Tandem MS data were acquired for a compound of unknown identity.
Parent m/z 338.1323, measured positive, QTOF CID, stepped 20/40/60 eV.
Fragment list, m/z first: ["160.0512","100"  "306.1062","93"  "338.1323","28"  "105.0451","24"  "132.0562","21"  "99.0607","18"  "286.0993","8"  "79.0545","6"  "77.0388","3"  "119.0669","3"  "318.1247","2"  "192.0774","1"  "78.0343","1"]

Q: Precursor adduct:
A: [M+H]+
Q: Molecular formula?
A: C16H17F2N3O3
Q: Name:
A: methyl 2-(4,4-difluorocyclohexaneamido)-1H-1,3-benzodiazole-4-carboxylate
Q: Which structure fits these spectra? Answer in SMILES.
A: COC(=O)c1cccc2[nH]c(NC(=O)C3CCC(F)(F)CC3)nc12
